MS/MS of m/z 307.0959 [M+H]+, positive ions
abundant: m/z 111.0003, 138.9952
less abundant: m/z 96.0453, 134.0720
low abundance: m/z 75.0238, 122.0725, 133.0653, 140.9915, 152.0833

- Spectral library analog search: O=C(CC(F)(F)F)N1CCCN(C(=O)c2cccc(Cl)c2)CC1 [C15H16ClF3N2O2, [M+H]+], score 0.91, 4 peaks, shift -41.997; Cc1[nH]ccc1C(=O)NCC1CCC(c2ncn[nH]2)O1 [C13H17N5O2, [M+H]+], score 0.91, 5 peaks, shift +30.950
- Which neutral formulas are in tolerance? C6H17Cl2FN8O (-0.1 ppm), C14H15ClN4O2 (+0.9 ppm), C12H19O7P (+5.8 ppm); 66 CHNOPSFCl formulas within 10 ppm
- Which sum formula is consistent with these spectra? C14H15ClN4O2
- From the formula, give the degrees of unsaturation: 9
- What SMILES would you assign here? O=C(NCc1nnc(C2CCCO2)[nH]1)c1cccc(Cl)c1
- Instrument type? Bruker timsTOF Pro 2
- Collision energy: 40 eV
- Collision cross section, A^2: 175.2
